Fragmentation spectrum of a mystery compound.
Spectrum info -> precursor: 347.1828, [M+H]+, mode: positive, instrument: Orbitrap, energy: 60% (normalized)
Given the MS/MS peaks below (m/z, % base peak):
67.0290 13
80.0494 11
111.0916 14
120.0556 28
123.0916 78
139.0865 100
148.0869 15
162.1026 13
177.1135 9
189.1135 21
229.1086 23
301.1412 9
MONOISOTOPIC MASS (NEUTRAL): 346.1753
Major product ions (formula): 301.1412 C14H17N6O2+; 111.0916 C6H11N2+; 80.0494 C5H6N+
m/z 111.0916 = C6H11N2+
In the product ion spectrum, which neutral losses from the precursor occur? C2H6O (ethanol) to 301.1412
Formula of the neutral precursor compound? C16H22N6O3
Equivalents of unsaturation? 9
SMILES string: c1(C)c(C)c(C)nn1-c1nc2c(c(=O)[nH]c(=O)n2C)n1CCOCC
